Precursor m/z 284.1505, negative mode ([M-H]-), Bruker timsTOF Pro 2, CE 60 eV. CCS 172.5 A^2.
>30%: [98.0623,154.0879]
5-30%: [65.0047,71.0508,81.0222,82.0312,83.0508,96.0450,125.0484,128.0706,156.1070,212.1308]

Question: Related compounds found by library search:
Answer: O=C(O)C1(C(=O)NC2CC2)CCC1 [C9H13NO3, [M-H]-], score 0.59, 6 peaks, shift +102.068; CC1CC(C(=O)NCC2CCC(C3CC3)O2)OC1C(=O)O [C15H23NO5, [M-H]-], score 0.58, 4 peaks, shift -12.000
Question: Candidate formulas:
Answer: C14H23NO5 (+0.5 ppm), C11H24FNO6 (-3.5 ppm), C7H21ClFN9 (-5.2 ppm); 15 CHNOPSFCl formulas within 10 ppm
Question: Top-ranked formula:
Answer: C14H23NO5
Question: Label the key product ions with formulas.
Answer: 154.0879 C8H12NO2-; 98.0623 C5H8NO-; 82.0312 C4H4NO-
Question: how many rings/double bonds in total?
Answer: 4
Question: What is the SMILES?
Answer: OC(=O)CCN(C(=O)C1CC1OCC)C1CCOCC1
